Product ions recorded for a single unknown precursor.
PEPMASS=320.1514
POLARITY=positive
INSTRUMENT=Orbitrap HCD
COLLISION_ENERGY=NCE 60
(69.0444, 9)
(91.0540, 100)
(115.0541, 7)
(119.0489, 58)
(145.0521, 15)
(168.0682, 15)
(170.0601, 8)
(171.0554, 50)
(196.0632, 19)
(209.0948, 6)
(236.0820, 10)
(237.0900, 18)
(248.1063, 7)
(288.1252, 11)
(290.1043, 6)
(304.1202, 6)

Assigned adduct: [M+H]+. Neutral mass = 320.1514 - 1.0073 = 319.1441 Da.
The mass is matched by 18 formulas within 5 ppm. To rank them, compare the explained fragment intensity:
C18H17N5O +2.5 ppm, 100%
C16H22N3O2P -2.6 ppm, 92%
C15H18FN5O2 -1.0 ppm, 90%
Top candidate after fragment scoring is C18H17N5O at +2.5 ppm with RDBE 13.
Main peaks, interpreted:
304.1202 C17H14N5O+, loss of CH4
290.1043 C16H12N5O+, loss of C2H6
288.1252 C17H14N5+, loss of methanol (CH4O)
237.0900 C14H11N3O+, loss of C4H7N2
236.0820 C14H10N3O+, loss of C4H8N2
91.0540 C7H7+, loss of C11H11N5O
69.0444 C3H5N2+, loss of C15H13N3O
Which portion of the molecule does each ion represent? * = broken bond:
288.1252 *c1ccccc1-c1c(C)nn2c(-n3ccnc3)cc(C)nc12
69.0444 *n1ccnc1
Answer: C18H17N5O, COc1ccccc1-c1c(C)nn2c(-n3ccnc3)cc(C)nc12
